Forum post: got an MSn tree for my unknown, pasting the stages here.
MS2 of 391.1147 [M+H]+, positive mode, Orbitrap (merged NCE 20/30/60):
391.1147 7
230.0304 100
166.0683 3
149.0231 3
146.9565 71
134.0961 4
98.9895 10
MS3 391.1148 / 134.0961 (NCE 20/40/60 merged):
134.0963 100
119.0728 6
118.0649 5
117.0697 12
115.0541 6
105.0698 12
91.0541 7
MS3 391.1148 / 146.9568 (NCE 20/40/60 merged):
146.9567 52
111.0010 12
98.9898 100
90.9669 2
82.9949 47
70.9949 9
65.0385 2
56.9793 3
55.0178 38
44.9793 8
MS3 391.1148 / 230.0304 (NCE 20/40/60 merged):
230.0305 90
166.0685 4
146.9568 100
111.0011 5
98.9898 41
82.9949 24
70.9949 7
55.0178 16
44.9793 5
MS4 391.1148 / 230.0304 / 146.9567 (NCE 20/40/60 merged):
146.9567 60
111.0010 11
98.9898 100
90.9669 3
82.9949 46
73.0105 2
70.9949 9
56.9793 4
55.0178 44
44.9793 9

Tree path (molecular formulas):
C19H23N2O3S2+, minus C10H11NO3S2 gives C9H12N+
C19H23N2O3S2+, minus C15H20N2O gives C4H3O2S2+
C19H23N2O3S2+, minus C10H11NO gives C9H12NO2S2+, minus C5H9N gives C4H3O2S2+
Formula	C19H22N2O3S2
Smiles	O=C(C1CCCCN1S(=O)(=O)c1cccs1)N1CCc2ccccc2C1
